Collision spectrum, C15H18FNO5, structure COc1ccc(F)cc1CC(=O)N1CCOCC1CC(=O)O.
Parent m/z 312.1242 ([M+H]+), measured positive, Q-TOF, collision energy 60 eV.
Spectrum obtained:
83.0298   0.18 (C5H4F+)
86.0606   0.26 (C4H8NO+)
89.0391   0.03 (C7H5+)
109.0452   1.00 (C7H6F+)
111.0607   0.03 (C7H8F+)
139.0557   0.07 (C8H8FO+)
CCS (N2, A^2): 167.0
